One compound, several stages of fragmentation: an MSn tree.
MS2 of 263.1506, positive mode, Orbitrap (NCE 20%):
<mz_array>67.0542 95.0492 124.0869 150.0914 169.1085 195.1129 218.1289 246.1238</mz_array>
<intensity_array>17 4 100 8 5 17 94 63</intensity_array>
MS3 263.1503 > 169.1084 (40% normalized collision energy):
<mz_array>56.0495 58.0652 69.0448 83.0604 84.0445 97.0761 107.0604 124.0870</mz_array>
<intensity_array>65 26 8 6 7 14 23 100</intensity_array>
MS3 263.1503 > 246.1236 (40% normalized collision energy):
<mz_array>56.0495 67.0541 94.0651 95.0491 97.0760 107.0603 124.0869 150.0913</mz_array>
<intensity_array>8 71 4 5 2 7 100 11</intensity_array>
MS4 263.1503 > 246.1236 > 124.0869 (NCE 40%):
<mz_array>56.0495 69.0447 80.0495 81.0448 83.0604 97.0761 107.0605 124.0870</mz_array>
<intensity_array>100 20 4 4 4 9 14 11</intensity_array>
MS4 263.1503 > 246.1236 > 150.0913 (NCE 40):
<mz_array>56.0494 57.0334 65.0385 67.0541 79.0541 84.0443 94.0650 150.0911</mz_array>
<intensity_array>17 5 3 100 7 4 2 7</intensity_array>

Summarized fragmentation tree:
C13H19N4O2+ -(C6H6O)-> C7H13N4O+
C13H19N4O2+ -(H3N)-> C13H16N3O2+ -(C7H6O2)-> C6H10N3+
C13H19N4O2+ -(H3N)-> C13H16N3O2+ -(C4H4N2O)-> C9H12NO+
Anyone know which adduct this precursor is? [M+H]+
Molecular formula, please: C13H18N4O2
SMILES: c1ccn(CC(C)(NC(=O)C2CC=CC2)C(N)=O)n1
Annotated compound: 2-[(cyclopent-3-en-1-yl)formamido]-2-methyl-3-(1H-pyrazol-1-yl)propanamide
